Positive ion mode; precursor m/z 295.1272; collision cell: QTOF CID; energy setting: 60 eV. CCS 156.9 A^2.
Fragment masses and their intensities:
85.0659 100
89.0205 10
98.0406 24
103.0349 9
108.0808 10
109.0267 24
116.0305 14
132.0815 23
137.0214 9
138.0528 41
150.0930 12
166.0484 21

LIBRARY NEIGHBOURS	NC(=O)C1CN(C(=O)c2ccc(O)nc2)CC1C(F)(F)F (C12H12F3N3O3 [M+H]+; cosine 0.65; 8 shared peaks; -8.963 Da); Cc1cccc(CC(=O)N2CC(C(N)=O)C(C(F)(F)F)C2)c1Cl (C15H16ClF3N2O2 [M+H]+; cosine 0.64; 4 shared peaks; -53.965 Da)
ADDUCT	[M+H]+
CANDIDATE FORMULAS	C8H19N6O4P (-2.1 ppm), C12H17F3N2O3 (+2.7 ppm), C13H24FO2PS (-6.6 ppm); 31 CHNOPSFCl formulas within 10 ppm
FORMULA	C12H17F3N2O3
FRAGMENTS	166.0484 C6H7F3NO+, 138.0528 C5H7F3N+, 137.0214 C5H4F3O+, 116.0305 C5H4F2N+, 109.0267 C4H4F3+, 108.0808 C7H10N+, 89.0205 C4H3F2+, 85.0659 C5H9O+
SMILES	COC1(C(=O)N2CC(C(N)=O)C(C(F)(F)F)C2)CCC1
